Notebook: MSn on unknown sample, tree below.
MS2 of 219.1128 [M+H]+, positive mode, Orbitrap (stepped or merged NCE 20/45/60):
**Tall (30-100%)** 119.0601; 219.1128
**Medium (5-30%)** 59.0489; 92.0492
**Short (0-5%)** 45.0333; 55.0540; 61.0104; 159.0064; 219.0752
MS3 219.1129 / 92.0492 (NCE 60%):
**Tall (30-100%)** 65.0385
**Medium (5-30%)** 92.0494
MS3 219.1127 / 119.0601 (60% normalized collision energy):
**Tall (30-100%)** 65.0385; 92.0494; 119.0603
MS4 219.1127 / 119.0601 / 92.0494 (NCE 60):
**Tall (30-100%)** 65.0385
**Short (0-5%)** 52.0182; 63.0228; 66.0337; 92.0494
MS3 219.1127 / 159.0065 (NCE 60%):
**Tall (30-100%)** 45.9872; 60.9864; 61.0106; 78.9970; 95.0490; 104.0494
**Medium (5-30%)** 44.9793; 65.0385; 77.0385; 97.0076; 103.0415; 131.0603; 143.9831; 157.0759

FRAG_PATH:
C12H15N2O2+, minus C5H8O2 gives C7H7N2+, minus CHN gives C6H6N+
- State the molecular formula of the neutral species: C12H14N2O2
- Best-matching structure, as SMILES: CC(C)C(C(=O)O)n1cnc2ccccc21
